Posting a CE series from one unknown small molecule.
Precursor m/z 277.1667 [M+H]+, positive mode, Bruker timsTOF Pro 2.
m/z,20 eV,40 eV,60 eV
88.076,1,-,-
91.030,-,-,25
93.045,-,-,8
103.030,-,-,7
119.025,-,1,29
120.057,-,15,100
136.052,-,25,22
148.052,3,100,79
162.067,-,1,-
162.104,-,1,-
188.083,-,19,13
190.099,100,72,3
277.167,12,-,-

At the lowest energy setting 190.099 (C10H12N3O+) is the base peak; at the highest, 120.057 (C6H6N3+) is.
Question: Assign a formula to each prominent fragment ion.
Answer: 190.099 C10H12N3O+; 188.083 C10H10N3O+; 148.052 C7H6N3O+; 136.052 C6H6N3O+; 120.057 C6H6N3+; 119.025 C6H3N2O+; 91.030 C5H3N2+
Question: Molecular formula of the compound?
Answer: C14H20N4O2
Question: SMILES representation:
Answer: CC1(O)CN(C(=O)Nc2cccnc2N2CCCC2)C1
